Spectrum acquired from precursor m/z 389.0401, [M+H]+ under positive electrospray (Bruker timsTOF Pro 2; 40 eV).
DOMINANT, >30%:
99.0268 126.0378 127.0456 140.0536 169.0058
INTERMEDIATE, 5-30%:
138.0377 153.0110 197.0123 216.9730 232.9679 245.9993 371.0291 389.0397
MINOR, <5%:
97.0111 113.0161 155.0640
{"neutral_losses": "H2O (water) to 371.0291", "formula": "C15H17ClN2O4S2", "smiles": "Cc1nc(C)c(CCNS(=O)(=O)c2cc(C)c(Cl)c(C(=O)O)c2)s1"}
